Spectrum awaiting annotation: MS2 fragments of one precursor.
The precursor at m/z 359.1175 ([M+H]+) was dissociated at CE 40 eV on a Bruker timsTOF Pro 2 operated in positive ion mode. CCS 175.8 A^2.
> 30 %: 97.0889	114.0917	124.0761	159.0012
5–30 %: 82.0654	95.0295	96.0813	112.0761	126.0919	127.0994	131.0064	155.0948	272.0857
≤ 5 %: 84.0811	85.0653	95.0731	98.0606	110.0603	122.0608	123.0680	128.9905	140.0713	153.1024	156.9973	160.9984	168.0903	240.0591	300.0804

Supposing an [M+H]+ ion, M works out to 359.1175 - 1.0073 = 358.1102 Da.
103 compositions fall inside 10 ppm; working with C16H20ClFN2O4 (+1.8 ppm; RDBE 7).
So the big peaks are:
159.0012 C7H5ClFO+, loss of C9H16N2O3
124.0761 C7H10NO+, loss of C9H11ClFNO3
114.0917 C6H12NO+, loss of C10H9ClFNO3
112.0761 C6H10NO+, loss of C10H11ClFNO3
97.0889 C6H11N+, loss of C10H10ClFNO4
Rough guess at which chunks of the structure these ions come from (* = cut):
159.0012 *COc1ccc(F)cc1Cl
114.0917 *N1CCCC1(*)COC
112.0761 *N1CCCC1(*)COC
Note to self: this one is CNC(=O)C1(COC)CCCN1C(=O)COc1ccc(F)cc1Cl, C16H20ClFN2O4.
